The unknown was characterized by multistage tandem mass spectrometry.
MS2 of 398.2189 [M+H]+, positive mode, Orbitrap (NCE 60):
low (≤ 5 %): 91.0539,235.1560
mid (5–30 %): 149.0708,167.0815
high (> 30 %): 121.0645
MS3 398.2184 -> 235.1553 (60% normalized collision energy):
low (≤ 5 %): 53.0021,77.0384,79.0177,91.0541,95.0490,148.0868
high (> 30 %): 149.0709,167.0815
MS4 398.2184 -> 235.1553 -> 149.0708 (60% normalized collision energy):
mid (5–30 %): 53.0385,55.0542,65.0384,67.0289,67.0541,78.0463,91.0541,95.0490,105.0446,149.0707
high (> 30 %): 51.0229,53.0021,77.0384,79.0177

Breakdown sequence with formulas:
C21H28N5O3+ -(C9H9NO2)-> C12H19N4O+ -(C4H10N2)-> C8H9N2O+
- Which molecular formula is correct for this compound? C21H27N5O3
- Identify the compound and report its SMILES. COc1ccc(CNC(=O)N2CCN(C(=O)c3cc4n(n3)CCCC4)CC2)cc1
